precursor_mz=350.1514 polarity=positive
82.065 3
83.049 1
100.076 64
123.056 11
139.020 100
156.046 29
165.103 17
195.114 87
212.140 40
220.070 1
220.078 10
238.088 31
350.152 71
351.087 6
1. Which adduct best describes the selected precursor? [M+H]+
2. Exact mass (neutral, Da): 349.1438
3. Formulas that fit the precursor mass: C17H20FN3O4 (+1.0 ppm), C11H25ClFN3O6 (+7.3 ppm), C15H19F4N3O2 (+8.0 ppm); 60 CHNOPSFCl formulas within 10 ppm
4. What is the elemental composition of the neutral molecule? C17H20FN3O4
5. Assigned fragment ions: 238.088 C12H13FNO3+; 220.078 C12H11FNO2+; 212.140 C10H18N3O2+; 165.103 C9H13N2O+; 156.046 C7H7FNO2+; 139.020 C7H4FO2+; 100.076 C5H10NO+
6. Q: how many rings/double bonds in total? 9
7. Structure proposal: CC(C)c1noc(C2(NC(=O)c3cccc(F)c3O)CCOCC2)n1
8. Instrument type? Bruker timsTOF Pro 2
9. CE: 20 eV
10. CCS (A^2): 178.5
